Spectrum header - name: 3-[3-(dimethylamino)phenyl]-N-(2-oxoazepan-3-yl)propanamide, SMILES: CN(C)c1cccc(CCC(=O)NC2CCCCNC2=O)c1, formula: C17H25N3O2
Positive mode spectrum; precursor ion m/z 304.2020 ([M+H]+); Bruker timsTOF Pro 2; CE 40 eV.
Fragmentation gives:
#ProductMz	I	label
84.081	13	C5H10N+
91.055	2	C7H7+
118.066	3	C8H8N+
119.073	2	C8H9N+
129.103	5	C6H13N2O+
132.081	3	C9H10N+
133.089	15	C9H11N+
134.097	100	C9H12N+
148.113	40	C10H14N+
161.084	3	C10H11NO+
175.123	2	C11H15N2+
176.108	35	C11H14NO+
